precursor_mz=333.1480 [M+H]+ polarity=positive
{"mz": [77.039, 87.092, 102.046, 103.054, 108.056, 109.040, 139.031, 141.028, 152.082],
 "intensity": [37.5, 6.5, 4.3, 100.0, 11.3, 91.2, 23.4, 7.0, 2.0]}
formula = C17H21ClN4O
diagnostic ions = 77.039 = phenyl
groups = amide; tertiary amine; benzene ring; piperazine; pyrazole; aryl chloride
smiles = Cc1cc(C(=O)N2CCN(C(C)c3ccc(Cl)cc3)CC2)[nH]n1
instrument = Bruker timsTOF Pro 2
collision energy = 60 eV
ccs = 184.4
